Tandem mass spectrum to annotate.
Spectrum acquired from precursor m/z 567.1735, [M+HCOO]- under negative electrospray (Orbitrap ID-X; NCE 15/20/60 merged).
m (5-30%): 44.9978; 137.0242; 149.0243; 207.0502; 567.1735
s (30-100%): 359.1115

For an [M+HCOO]- ion, the uncharged species has mass 567.1735 - 44.9982 = 522.1753 Da.
At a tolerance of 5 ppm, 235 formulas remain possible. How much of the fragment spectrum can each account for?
C30H26F4N2S 0.0 ppm, 100%
C26H26N4O8 +0.4 ppm, 100%
C25H30O12 +3.0 ppm, 100%
Tie-break: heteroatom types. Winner C25H30O12 (+3.0 ppm, RDBE 11); runner-up C26H26N4O8 needs more element kinds.
Annotated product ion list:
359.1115 C19H19O7-, loss of C7H12O7
149.0243 C8H5O3-, loss of C18H26O11
44.9978 CHO2-, loss of C25H30O12
Bond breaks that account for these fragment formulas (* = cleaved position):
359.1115 *Oc1cc(OC(=O)c2c(C)cc(OC)cc2OC)cc(C)c1C(=O)OC
Note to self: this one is COC(=O)c1c(C)cc(OC(=O)c2c(C)cc(OC)cc2OC)cc1OC1OC(CO)C(O)C(O)C1O, C25H30O12.
